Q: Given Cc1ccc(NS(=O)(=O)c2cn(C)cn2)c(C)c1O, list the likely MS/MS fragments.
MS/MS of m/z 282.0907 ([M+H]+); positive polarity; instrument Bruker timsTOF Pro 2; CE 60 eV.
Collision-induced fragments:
strong (>30%): 108.0813 [C7H10N+] 122.0606 [C7H8NO+] 136.0763 [C8H10NO+]
medium (5-30%): 91.0547 [C7H7+] 93.0576 [C6H7N+] 94.0656 [C6H8N+] 118.0656 [C8H8N+] 120.0811 [C8H10N+]
